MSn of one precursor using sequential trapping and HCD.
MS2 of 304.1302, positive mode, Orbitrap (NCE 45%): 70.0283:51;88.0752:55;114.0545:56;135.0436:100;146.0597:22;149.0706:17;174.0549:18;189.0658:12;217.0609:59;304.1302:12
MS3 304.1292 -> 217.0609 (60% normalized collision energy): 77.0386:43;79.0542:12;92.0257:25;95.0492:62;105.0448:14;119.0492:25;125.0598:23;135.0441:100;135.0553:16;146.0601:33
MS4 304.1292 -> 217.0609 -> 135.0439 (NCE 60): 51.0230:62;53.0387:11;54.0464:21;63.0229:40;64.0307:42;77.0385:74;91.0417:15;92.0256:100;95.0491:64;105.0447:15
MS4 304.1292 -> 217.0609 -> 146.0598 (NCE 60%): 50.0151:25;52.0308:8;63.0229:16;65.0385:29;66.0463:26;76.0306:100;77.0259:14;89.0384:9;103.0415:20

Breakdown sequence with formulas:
C15H18N3O4+ -(C4H9NO)-> C11H9N2O3+
adduct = [M+H]+
formula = C15H17N3O4
smiles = COc1ccc(-c2nnc(CC(=O)N3CCOCC3)o2)cc1
name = 2-[5-(4-METHOXYPHENYL)-1,3,4-OXADIAZOL-2-YL]-1-(MORPHOLIN-4-YL)ETHAN-1-ONE
